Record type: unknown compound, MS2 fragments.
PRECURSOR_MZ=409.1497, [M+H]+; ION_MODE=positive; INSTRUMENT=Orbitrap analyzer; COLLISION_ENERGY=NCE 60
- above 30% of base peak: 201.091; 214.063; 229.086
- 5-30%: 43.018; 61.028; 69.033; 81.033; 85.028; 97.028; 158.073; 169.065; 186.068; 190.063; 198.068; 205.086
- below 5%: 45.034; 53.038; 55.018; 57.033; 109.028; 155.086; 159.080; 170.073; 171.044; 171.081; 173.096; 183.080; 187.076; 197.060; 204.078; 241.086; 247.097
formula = C20H24O9
rdbe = 9
class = Organooxygen compounds
smiles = COc1cc(OC2OC(CO)C(O)C(O)C2O)c2c(O)c(C(C)=O)c(C)cc2c1
name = Torachrysone 8-O-Glucoside
main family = Polygonaceae
